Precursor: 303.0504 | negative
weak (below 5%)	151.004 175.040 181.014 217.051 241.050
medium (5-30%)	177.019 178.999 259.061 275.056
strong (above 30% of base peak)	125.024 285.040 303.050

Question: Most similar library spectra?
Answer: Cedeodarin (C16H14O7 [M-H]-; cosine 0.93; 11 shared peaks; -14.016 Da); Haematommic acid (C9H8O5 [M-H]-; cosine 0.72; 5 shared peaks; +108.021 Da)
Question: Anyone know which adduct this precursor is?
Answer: [M-H]-
Question: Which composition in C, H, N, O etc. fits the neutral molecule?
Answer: C15H12O7
Question: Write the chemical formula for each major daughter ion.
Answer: 285.040 C15H9O6-; 275.056 C14H11O6-; 259.061 C14H11O5-; 181.014 C8H5O5-; 178.999 C8H3O5-; 177.019 C9H5O4-; 125.024 C6H5O3-
Question: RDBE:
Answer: 10
Question: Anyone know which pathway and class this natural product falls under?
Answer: Shikimates and Phenylpropanoids > Flavonoids
Question: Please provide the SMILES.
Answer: O=C1c2c(O)cc(O)cc2OC(c2ccc(O)c(O)c2)C1O
Question: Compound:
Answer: Taxifolin
Question: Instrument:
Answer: Orbitrap ID-X
Question: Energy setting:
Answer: 15% (normalized)
